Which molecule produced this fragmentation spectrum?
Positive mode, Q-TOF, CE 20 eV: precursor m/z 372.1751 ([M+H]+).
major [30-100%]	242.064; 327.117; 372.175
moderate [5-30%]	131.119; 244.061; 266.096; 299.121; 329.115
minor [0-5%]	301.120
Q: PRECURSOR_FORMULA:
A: C20H26N3O2S+
Q: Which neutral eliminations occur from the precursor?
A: C2H7N (dimethylamine or ethylamine) to 327.117
Q: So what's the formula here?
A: C20H25N3O2S
Q: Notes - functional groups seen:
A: amide; benzene ring; pyridine
Q: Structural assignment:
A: C(C(=O)NCC)N(CC)C(=O)c1cccnc1Sc1ccc(C)c(C)c1
